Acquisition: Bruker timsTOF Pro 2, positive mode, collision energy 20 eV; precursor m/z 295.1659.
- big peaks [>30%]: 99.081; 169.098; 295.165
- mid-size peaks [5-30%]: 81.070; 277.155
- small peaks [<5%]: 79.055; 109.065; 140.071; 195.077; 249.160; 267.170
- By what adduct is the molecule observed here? [M+H]+
- What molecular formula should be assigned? C15H22N2O4
- Can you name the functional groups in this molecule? amide; methoxy
- Propose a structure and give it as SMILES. COCc1cc(C2CN(C(=O)C3CCC(C)(C)O3)C2)no1
